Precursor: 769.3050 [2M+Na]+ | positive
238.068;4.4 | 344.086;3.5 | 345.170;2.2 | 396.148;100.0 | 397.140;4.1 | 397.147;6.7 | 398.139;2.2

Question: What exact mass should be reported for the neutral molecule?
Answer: 373.1572
Question: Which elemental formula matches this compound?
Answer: C18H23N5O2S
Question: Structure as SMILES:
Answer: C(C)c1ncc(C(=O)N2CCOC(c3ccnc(N4CCCC4)n3)C2)s1
Question: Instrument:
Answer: Bruker timsTOF Pro 2
Question: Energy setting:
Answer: 40 eV
